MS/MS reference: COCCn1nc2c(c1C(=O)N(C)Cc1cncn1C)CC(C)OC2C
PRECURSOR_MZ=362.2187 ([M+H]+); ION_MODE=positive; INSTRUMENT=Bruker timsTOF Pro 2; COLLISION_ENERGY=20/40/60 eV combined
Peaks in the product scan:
- > 30 %: 95.0610, 362.2192
- 5–30 %: 237.1242
- ≤ 5 %: 344.2096
CCS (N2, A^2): 192.2
